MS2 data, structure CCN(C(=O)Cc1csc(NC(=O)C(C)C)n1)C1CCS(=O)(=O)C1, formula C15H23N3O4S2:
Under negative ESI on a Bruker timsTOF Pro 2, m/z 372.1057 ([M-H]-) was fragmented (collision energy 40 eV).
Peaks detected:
254.0964  97; 209.0384  93; 183.0600  1000; 113.0171  305; 111.0558  333;
103.0214  38
CCS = 195.8
